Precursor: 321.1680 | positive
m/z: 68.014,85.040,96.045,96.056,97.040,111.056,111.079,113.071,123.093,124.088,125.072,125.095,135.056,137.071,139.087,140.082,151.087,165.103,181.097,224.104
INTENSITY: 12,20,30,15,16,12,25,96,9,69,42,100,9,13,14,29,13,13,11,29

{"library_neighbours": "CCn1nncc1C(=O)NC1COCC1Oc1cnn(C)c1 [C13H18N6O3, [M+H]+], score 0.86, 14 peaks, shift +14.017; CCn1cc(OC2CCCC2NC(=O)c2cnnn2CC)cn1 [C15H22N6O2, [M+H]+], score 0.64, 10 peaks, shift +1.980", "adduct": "[M+H]+", "formula": "C14H20N6O3", "fragments": "125.072 C6H9N2O+; 124.088 C6H10N3+; 113.071 C5H9N2O+", "rdbe": "8", "smiles": "CCn1cc(OC2COCC2NC(=O)c2cnnn2CC)cn1", "instrument": "Bruker timsTOF Pro 2", "collision_energy": "40 eV", "ccs": "174.8"}
